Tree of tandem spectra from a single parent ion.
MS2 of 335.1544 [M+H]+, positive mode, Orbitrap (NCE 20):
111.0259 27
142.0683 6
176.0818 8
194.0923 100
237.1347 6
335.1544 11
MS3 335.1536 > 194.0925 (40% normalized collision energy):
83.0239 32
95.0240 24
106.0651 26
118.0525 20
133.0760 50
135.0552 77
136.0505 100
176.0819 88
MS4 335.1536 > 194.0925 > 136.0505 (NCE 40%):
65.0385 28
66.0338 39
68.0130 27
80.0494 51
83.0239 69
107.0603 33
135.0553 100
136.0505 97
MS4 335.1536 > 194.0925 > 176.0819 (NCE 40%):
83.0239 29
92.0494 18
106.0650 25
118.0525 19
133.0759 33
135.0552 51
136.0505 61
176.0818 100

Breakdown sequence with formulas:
C16H23N4O2S+ -(C7H11NS)-> C9H12N3O2+ -(C3H6O)-> C6H6N3O+
C16H23N4O2S+ -(C7H11NS)-> C9H12N3O2+ -(H2O)-> C9H10N3O+
Formula: C16H22N4O2S
Smiles: Cc1ccc(CN(C)C(=O)Nc2cc(C3CCCO3)nn2C)s1
Name: 3-methyl-1-[1-methyl-3-(oxolan-2-yl)-1H-pyrazol-5-yl]-3-[(5-methylthiophen-2-yl)methyl]urea
